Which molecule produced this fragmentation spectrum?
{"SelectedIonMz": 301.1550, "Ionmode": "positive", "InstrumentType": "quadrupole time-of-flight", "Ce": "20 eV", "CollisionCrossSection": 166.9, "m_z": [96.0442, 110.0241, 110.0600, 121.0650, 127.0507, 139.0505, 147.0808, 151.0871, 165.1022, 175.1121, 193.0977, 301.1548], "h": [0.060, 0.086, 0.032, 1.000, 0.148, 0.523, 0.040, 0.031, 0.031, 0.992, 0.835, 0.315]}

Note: [M+H]+ assumed; M = 301.1550 - 1.0073 = 300.1477 Da.
10 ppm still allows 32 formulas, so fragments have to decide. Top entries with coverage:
C17H20N2O3 +1.1 ppm, 100%
C14H21FN2O4 -2.7 ppm, 100%
C11H21N6O2P +4.5 ppm, 100%
C10H17FN8O2 +6.2 ppm, 100%
Fragment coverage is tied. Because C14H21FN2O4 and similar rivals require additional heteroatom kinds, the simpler C17H20N2O3 is chosen (+1.1 ppm; RDBE 9).
Product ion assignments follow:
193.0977 C10H13N2O2+, loss of C7H8O
175.1121 C12H15O+, loss of C5H6N2O2
147.0808 C10H11O+, loss of C7H10N2O2
139.0505 C6H7N2O2+, loss of C11H14O
127.0507 C5H7N2O2+, loss of C12H14O
121.0650 C8H9O+, loss of C9H12N2O2; methoxybenzyl
110.0600 C6H8NO+, loss of C11H13NO2
110.0241 C5H4NO2+, loss of C12H17NO
96.0442 C5H6NO+, loss of C12H15NO2
Observed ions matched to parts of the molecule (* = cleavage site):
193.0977 *CC1CCCN1C(=O)c1cc(C)on1
175.1121 *CCCC(*)Cc1ccc(OC)cc1
147.0808 *CC(*)Cc1ccc(OC)cc1
139.0505 *CN(*)C(=O)c1cc(C)on1
Thus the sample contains 3-{2-[(4-methoxyphenyl)methyl]pyrrolidine-1-carbonyl}-5-methyl-1,2-oxazole (C17H20N2O3), drawn as COc1ccc(CC2CCCN2C(=O)c2cc(C)on2)cc1.
